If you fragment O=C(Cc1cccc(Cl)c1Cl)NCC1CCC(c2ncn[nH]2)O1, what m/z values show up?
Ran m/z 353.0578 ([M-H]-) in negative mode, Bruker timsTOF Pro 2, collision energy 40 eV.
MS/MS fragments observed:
108.056:401 158.977:140 167.093:999
CCS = 183.9
